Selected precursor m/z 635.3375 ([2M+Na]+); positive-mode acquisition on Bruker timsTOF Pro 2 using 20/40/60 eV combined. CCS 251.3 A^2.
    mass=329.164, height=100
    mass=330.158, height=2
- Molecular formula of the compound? C17H23FN2O2
